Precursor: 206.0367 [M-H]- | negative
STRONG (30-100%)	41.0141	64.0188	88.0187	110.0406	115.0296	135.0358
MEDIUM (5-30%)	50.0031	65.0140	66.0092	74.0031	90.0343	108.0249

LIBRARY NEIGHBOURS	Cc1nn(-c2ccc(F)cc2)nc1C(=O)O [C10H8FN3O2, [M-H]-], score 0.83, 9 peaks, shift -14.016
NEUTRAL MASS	207.0444
CANDIDATE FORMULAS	C9H6FN3O2 (-2.1 ppm), C12H5N3O (+3.5 ppm), C10H10NO2P (-4.5 ppm)
FORMULA	C9H6FN3O2
SMILES	O=C(O)c1cnn(-c2ccc(F)cc2)n1
INSTRUMENT	Orbitrap ID-X
COLLISION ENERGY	60% (normalized)
